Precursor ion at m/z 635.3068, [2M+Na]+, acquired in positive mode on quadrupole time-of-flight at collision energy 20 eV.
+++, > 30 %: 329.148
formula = C16H22N2O4
precursor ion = C32H44N4NaO8+
